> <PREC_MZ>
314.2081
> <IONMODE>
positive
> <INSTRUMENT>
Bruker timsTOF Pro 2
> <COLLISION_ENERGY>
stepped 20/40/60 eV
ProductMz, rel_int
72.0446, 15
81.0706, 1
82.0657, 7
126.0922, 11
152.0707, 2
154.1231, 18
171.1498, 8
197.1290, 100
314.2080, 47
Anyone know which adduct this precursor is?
[M+H]+
Give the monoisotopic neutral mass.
313.2002
Which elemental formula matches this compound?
C15H27N3O4
Main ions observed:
197.1290 C10H17N2O2+; 154.1231 C9H16NO+; 72.0446 C3H6NO+
Best-matching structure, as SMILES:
CN(C)C(=O)CC1CCN(C(=O)NCC2COCCO2)CC1
